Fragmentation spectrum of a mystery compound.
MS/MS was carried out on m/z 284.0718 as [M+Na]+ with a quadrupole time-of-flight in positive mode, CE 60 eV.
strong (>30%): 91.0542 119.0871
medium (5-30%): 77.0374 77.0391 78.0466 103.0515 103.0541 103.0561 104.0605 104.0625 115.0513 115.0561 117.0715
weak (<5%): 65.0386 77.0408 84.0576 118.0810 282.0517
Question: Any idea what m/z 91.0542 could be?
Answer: C7H7+
Question: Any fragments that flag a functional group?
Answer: 91.0542 = benzyl/tropylium, 77.0391 = phenyl
Question: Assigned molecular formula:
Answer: C14H15NO2S
Question: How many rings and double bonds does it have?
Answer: 8
Question: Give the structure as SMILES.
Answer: Cc1ccc(CS(=O)(=O)c2ccccn2)cc1C
